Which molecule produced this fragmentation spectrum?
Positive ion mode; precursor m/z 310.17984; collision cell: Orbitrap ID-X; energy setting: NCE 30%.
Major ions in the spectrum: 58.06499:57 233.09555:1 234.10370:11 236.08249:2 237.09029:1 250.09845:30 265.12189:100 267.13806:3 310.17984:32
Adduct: [M]+
Formula: C20H24NO2+
Smiles: COc1cc2c3c(c1OC)-c1ccccc1CC3[N+](C)(C)CC2
Name: N-Methylnuciferine
